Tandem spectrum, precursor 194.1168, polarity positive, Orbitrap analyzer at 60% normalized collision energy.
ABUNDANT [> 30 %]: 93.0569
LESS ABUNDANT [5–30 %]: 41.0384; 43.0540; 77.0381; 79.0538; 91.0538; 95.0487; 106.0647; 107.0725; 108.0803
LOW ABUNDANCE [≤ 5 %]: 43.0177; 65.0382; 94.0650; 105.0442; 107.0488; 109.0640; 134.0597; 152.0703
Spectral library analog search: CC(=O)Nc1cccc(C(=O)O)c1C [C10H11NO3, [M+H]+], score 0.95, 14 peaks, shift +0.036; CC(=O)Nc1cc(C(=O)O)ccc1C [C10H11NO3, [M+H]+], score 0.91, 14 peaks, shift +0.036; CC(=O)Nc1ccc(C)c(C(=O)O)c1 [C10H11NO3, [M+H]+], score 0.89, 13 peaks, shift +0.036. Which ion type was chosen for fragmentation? [M+H]+. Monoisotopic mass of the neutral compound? 193.1103. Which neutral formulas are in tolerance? C6H16ClN5 (+0.5 ppm), C11H15NO2 (-3.9 ppm). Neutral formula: C11H15NO2. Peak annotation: 93.0569 C6H7N+, 91.0538 C7H7+, 79.0538 C6H7+. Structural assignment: Cc1c(NC(C)C)cccc1C(=O)O.
